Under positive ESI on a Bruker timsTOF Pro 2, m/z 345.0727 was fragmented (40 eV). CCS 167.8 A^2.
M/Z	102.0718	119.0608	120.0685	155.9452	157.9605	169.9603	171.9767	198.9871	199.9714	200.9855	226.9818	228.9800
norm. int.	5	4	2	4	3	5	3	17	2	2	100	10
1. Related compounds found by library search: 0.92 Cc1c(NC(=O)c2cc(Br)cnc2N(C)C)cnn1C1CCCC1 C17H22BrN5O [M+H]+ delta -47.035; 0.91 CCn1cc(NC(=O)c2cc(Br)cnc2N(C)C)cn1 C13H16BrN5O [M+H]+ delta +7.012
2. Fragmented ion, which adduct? [M+H]+
3. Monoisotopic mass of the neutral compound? 344.0648
4. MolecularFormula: C13H18BrFN4O
5. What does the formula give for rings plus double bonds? 6
6. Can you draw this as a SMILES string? CN(C)c1ncc(Br)cc1C(=O)NCC1CC(F)CN1
7. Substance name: 5-bromo-2-(dimethylamino)-N-{[(2S,4S)-4-fluoropyrrolidin-2-yl]methyl}pyridine-3-carboxamide
